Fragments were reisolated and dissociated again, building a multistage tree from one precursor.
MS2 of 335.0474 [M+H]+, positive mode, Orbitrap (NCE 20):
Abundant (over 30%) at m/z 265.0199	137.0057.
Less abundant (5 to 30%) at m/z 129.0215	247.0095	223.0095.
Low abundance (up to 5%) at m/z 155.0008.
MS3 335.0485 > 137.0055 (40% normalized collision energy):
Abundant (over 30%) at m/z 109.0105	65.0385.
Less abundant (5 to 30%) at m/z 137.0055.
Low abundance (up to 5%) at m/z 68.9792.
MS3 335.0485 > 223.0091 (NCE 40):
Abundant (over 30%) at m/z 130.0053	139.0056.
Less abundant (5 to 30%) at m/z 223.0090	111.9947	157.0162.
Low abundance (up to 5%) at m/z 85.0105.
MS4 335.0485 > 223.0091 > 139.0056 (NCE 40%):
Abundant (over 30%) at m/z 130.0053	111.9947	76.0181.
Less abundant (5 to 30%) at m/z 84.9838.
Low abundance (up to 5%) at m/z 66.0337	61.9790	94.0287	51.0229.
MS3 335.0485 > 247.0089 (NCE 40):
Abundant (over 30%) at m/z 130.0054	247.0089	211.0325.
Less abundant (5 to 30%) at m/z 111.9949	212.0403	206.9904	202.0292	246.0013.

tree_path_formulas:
C13H12ClN6OS+ -(C6H7ClN6)-> C7H5OS+
C13H12ClN6OS+ -(CH4N4O)-> C12H8ClN2S+
{"formula": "C13H11ClN6OS", "smiles": "s1ccc(C(CC(=O)Nc2ccc(Cl)cn2)n2cnnn2)c1"}
